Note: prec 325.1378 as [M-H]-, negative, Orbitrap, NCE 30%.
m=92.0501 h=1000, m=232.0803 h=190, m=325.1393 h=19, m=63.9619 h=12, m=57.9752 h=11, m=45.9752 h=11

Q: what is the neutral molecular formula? C19H22N2OS. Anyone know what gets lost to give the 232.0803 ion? C6H7N. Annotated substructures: aniline nitrogen; benzene ring. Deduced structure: S=C(NCC1(c2ccccc2)CCOCC1)Nc1ccccc1. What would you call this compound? 1-phenyl-3-[(4-phenyloxan-4-yl)methyl]thiourea.
